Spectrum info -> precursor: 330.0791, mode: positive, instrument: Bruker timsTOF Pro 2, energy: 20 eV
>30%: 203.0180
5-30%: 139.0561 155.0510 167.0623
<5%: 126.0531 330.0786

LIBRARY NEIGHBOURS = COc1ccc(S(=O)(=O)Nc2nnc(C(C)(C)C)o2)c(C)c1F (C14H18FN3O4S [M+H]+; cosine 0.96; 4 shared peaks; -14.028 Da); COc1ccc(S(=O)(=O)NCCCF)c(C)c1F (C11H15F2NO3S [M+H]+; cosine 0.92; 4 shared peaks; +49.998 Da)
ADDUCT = [M+H]+
CANDIDATE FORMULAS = C8H17FN5O4PS (-1.4 ppm), C12H15F4NO3S (+2.9 ppm), C15H12FN5OS (-8.6 ppm), C12H21ClFNO2S2 (+9.7 ppm); 73 CHNOPSFCl formulas within 10 ppm
FORMULA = C12H15F4NO3S
PRECURSOR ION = C12H16F4NO3S+
GROUPS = methoxy; sulfonamide; benzene ring; trifluoromethyl; aryl fluoride
SMILES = COc1ccc(S(=O)(=O)N(C)CCC(F)(F)F)c(C)c1F
